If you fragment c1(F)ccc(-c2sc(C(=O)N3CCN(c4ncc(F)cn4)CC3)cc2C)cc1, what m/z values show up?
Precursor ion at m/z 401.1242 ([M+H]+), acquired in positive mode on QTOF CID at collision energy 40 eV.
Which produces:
dominant [> 30 %] at m/z 219.0285 [C12H8FOS+].
intermediate [5–30 %] at m/z 147.0610 / 221.0255.
minor [≤ 5 %] at m/z 191.0330 [C11H8FS+].
Ion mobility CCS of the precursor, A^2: 198.5
